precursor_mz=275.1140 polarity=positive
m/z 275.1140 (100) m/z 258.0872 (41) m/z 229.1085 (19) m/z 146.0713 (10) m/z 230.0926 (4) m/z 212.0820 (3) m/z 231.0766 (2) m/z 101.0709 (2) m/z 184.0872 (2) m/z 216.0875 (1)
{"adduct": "[M+H]+", "neutral_mass": "274.1066", "formula": "C13H14N4O3", "neutral_losses": "H3N (ammonia) to 258.0872; CH2O2 (formic acid (or H2O + CO)) to 229.1085; C5H7NO3 (pyroglutamic acid) to 146.0713", "smiles": "NC(=O)CCC(Nc1ncnc2ccccc12)C(=O)O", "instrument": "Orbitrap ID-X", "collision_energy": "20% (normalized)"}
